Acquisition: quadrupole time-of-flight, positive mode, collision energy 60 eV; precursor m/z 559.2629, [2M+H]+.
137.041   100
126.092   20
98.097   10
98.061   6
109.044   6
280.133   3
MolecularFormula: C15H18FNO3
For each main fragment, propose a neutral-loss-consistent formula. 126.092 C7H12NO+, 98.097 C6H12N+, 98.061 C5H8NO+
Any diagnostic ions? 109.044 = fluorobenzyl
Can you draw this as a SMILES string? CCN1CC(COC(=O)c2cc(C)cc(F)c2)CC1=O
